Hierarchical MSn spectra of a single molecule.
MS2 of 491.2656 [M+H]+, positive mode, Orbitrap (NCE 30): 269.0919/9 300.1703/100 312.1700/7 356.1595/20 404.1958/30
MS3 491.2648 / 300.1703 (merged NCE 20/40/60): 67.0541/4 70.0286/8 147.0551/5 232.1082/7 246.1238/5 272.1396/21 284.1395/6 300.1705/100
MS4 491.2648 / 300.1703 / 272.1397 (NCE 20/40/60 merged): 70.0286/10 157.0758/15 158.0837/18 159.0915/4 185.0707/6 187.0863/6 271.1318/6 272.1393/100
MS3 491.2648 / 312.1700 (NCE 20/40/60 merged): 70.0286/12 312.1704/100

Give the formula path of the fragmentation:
C28H35N4O4+, minus C11H13NO2 gives C17H22N3O2+, minus C2H4 gives C15H18N3O2+
C28H35N4O4+, minus C10H13NO2 gives C18H22N3O2+
Formula: C28H34N4O4
Smiles: CC(C)c1ccc(NC(=O)CN2C(=O)C3CCCCN3c3ccc(C(=O)N4CCOCC4)cc32)cc1
